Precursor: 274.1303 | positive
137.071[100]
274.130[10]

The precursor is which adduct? [M+H]+
Candidate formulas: C13H15N5O2 (+1.6 ppm), C8H18F3N5S (-1.7 ppm), C11H20N3O3P (-4.4 ppm), C8H15F4N5O (+6.4 ppm), C6H20FN7S2 (+9.0 ppm); 18 CHNOPSFCl formulas within 10 ppm
Best-fit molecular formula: C13H15N5O2
What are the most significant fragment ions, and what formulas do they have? 137.071 C7H9N2O+
Functional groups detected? amide, pyrazole
Annotation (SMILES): Cc1nccnc1C(=O)NCc1cc2n(n1)CCCO2
Which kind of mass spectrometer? Bruker timsTOF Pro 2
Energy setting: 20 eV
CCS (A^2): 163.2
